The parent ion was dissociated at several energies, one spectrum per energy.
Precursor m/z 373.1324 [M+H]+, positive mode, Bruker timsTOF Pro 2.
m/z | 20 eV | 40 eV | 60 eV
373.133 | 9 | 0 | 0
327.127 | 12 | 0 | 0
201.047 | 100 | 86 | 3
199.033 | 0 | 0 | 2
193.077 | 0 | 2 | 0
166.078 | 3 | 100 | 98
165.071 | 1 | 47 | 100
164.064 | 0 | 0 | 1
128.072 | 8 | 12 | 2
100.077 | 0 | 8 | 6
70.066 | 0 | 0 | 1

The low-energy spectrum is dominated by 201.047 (C13H10Cl+), the high-energy spectrum by 165.071 (C13H9+).
1. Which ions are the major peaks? 327.127 C19H20ClN2O+; 201.047 C13H10Cl+; 166.078 C13H10+; 165.071 C13H9+; 128.072 C6H10NO2+
2. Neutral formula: C20H21ClN2O3
3. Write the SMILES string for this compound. O=C(CN1CCCC1C(=O)O)NC(c1ccccc1)c1cccc(Cl)c1
